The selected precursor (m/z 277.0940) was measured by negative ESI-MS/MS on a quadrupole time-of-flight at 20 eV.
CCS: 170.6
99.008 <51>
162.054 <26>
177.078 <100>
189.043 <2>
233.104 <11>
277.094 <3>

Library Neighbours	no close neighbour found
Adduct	[M-H]-
Formula	C12H14N4O4
Precursor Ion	C12H13N4O4-
Fragments	233.104 C11H13N4O2-, 177.078 C8H9N4O-, 99.008 C4H3O3-
Smiles	c1cc(NC(=O)CCC(=O)O)nc2c1n(C)c(=O)n2C
